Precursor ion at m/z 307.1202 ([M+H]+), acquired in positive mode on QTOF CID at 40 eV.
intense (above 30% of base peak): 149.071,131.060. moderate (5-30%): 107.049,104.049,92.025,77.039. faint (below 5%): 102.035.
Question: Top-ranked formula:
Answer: C17H14N4O2
Question: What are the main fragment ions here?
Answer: 149.071 C8H9N2O+, 131.060 C8H7N2+, 107.049 C7H7O+, 104.049 C7H6N+, 102.035 C7H4N+, 77.039 C6H5+
Question: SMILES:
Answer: COc1cccc(-c2noc(CNc3ccc(C#N)cc3)n2)c1
Question: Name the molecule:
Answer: 4-({[3-(3-methoxyphenyl)-1,2,4-oxadiazol-5-yl]methyl}amino)benzonitrile
